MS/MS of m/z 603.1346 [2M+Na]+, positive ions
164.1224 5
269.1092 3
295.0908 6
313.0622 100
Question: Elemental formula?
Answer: C14H14N2O3S
Question: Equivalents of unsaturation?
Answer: 9
Question: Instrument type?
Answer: Bruker timsTOF Pro 2
Question: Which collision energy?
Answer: 60 eV
Question: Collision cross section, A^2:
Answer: 283.6
